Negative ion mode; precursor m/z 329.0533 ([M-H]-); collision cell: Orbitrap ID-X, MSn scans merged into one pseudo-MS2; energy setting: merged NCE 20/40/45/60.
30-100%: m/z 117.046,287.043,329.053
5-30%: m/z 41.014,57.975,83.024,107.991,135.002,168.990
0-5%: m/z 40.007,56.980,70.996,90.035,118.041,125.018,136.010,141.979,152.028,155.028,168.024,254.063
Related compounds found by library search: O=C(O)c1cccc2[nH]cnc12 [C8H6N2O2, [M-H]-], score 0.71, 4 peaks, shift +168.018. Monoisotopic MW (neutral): 330.0609. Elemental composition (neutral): C15H14N4OS2. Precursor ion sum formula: C15H13N4OS2-. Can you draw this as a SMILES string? C(C)(=O)Nc1nc(C)c(-c2csc(Nc3ccccc3)n2)s1.
